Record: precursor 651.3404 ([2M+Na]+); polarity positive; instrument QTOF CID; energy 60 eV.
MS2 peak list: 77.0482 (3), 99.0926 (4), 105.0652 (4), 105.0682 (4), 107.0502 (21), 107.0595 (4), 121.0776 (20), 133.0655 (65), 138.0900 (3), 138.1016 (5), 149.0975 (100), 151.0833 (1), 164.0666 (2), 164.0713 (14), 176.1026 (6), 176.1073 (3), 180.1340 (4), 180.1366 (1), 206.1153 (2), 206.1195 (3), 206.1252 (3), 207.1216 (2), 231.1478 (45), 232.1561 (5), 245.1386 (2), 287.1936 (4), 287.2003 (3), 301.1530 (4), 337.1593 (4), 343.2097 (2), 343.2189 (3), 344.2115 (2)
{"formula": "C17H22N4O2", "fragments": "176.1073 C11H14NO+, 138.1016 C7H12N3+, 133.0655 C9H9O+, 107.0595 C6H7N2+, 99.0926 C5H11N2+", "smiles": "Cc1cc(C)cc(C(=O)N2CCN(Cc3nc(C)no3)CC2)c1"}
